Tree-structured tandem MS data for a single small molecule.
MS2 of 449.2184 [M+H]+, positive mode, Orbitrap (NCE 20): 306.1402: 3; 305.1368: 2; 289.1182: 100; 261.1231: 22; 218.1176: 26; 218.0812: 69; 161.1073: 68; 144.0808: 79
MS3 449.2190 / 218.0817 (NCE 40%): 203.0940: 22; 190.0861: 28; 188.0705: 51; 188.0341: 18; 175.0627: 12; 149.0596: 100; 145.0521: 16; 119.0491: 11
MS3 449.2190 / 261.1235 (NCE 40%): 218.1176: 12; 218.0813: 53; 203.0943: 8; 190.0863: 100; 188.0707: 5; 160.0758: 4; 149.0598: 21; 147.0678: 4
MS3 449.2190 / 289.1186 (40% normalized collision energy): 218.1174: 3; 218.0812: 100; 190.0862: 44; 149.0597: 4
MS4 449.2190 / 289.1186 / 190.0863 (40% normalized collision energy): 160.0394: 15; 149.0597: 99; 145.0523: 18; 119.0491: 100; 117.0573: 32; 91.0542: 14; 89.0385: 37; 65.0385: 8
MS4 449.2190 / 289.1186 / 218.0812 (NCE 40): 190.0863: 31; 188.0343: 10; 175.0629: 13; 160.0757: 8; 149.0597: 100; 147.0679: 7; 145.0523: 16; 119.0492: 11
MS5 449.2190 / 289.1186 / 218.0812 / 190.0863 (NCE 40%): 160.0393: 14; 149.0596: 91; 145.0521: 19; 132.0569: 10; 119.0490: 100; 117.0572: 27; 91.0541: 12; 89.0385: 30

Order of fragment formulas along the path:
C25H29N4O4+, minus C13H17N3O gives C12H12NO3+
C25H29N4O4+, minus C11H12N2O gives C14H17N2O3+
C25H29N4O4+, minus C10H12N2 gives C15H17N2O4+, minus C4H5NO2 gives C11H12NO2+
C25H29N4O4+, minus C10H12N2 gives C15H17N2O4+, minus C3H5NO gives C12H12NO3+, minus CO gives C11H12NO2+
Formula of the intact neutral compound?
C25H28N4O4
Which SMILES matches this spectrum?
COc1ccc(OC)c2c1cc(C(=O)NC(C)C(=O)NCCc1c[nH]c3ccccc13)n2C
Identify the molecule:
N-((2S)-1-((2-(1H-indol-3-yl)ethyl)amino)-1-oxopropan-2-yl)-4,7-dimethoxy-1-methyl-1H-indole-2-carboxamide
